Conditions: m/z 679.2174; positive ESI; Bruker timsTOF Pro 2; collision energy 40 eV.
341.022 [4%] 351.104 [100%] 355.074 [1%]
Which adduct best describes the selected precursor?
[2M+Na]+
Neutral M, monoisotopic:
328.1147
Q: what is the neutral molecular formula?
C14H15F3N4O2
